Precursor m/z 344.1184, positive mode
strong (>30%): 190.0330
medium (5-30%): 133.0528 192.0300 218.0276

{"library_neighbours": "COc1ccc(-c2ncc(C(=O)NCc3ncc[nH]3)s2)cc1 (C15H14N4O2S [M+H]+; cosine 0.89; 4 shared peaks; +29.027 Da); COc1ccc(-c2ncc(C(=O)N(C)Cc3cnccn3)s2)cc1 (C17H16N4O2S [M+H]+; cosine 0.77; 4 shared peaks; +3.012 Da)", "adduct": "[M+H]+", "formula": "C16H17N5O2S", "fragments": "218.0276 C11H8NO2S+; 190.0330 C10H8NOS+", "rdbe": "11", "groups": "amide; methoxy; benzene ring; thiazole", "smiles": "COc1ccc(-c2ncc(C(=O)N(C)Cc3ncnn3C)s2)cc1", "name": "2-(4-methoxyphenyl)-N-methyl-N-[(1-methyl-1H-1,2,4-triazol-5-yl)methyl]-1,3-thiazole-5-carboxamide", "instrument": "Bruker timsTOF Pro 2", "collision_energy": "40 eV", "ccs": "185.9"}
